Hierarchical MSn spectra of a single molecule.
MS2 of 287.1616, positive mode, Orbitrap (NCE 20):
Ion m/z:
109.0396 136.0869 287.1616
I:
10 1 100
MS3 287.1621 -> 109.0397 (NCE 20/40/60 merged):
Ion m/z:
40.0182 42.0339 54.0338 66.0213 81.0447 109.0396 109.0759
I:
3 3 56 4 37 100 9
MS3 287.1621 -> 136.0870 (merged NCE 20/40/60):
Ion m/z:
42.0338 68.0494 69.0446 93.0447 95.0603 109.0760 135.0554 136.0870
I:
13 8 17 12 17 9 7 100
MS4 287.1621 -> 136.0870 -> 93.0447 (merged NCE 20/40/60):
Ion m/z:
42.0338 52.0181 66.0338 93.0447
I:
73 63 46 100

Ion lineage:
C14H19N6O+ -(C9H14N4)-> C5H5N2O+
C14H19N6O+ -(C7H9N3O)-> C7H10N3+ -(C2H5N)-> C5H5N2+
Note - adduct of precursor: [M+H]+. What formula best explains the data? C14H18N6O. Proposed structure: Cc1nccc(N2CCN(C(=O)c3cncn3C)CC2)n1.
